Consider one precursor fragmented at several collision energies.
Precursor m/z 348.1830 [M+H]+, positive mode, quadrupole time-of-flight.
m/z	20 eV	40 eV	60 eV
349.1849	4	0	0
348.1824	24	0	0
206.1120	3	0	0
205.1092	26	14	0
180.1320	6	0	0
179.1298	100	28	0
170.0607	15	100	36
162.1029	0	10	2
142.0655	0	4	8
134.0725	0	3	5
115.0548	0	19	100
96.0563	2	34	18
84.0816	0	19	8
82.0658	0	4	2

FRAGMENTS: 205.1092 C10H13N4O+; 179.1298 C9H15N4+; 170.0607 C11H8NO+; 96.0563 C4H6N3+; 84.0816 C5H10N+
FORMULA: C20H21N5O
SMILES: O=C(c1ccc(-c2ccccc2)[nH]1)N1CCC(Nc2cccnn2)CC1
NAME: N-[1-(5-phenyl-1H-pyrrole-2-carbonyl)piperidin-4-yl]pyridazin-3-amine
